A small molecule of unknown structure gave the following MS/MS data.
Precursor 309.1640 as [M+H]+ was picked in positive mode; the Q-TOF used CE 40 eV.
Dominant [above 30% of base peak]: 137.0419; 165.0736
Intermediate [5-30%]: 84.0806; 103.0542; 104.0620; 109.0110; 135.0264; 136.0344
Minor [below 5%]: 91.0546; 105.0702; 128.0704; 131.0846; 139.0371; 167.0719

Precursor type [M+H]+; M(neutral) = 309.1640 - 1.0073 = 308.1567 Da.
10 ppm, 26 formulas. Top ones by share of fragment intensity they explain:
C16H24N2O2S +2.8 ppm, 97%
C18H22F2O2 -6.7 ppm, 36%
C9H21FN8OS +7.8 ppm, 84%
C11H22F2N6S -8.9 ppm, 83%
C13H20N6O3 -9.6 ppm, 96%
The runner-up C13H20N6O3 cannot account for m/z 109.0110, which C16H24N2O2S explains as C6H5S+.
Formula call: C16H24N2O2S | +2.8 ppm | RDBE 6
Explained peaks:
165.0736 C10H13S+, loss of C6H12N2O2
137.0419 C8H9S+, loss of C8H16N2O2
136.0344 C8H8S+, loss of C8H17N2O2
135.0264 C8H7S+, loss of C8H18N2O2
104.0620 C8H8+, loss of C8H17N2O2S
Possible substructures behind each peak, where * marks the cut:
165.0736 *C(C)c1ccc(SCC)cc1
137.0419 *c1ccc(SCC)cc1
136.0344 *c1ccc(SCC)cc1
135.0264 *c1ccc(SCC)cc1
The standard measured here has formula C16H24N2O2S and structure CCSc1ccc(C(C)NC(=O)N2CCCC(O)C2)cc1.
